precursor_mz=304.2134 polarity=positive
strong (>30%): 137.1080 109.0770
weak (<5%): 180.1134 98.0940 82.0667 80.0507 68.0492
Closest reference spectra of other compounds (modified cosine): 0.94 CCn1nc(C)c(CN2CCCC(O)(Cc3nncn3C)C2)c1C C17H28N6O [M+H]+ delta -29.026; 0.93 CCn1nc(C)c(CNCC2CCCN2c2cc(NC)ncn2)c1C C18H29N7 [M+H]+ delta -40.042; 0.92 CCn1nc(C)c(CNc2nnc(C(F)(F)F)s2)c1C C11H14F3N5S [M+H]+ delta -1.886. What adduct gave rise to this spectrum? [M+H]+. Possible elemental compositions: C16H25N5O (+0.7 ppm), C16H33NS2 (+2.2 ppm), C15H29NO5 (+5.1 ppm), C16H30FNOS (+9.6 ppm); 8 CHNOPSFCl formulas within 10 ppm. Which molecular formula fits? C16H25N5O. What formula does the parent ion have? C16H26N5O+. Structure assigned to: 5-cyclohexyl-N-[(1-ethyl-3,5-dimethyl-1H-pyrazol-4-yl)methyl]-1,3,4-oxadiazol-2-amine. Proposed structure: CCn1nc(C)c(CNc2nnc(C3CCCCC3)o2)c1C. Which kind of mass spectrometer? Bruker timsTOF Pro 2. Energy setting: 20/40/60 eV combined. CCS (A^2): 182.7.
